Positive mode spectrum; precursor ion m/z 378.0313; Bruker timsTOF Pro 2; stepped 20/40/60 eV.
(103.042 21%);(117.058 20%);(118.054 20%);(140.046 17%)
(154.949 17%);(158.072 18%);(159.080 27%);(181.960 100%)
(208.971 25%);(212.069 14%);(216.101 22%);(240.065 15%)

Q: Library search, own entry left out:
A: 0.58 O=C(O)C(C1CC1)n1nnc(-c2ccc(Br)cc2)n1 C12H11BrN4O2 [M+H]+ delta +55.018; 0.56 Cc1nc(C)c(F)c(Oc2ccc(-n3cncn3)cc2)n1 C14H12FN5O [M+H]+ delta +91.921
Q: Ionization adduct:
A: [M+H]+
Q: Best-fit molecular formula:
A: C13H12BrN7O2
Q: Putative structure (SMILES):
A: CNC(=O)Cc1noc(Cn2nnc(-c3ccc(Br)cc3)n2)n1
Q: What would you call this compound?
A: 2-(5-{[5-(4-bromophenyl)-2H-1,2,3,4-tetrazol-2-yl]methyl}-1,2,4-oxadiazol-3-yl)-N-methylacetamide
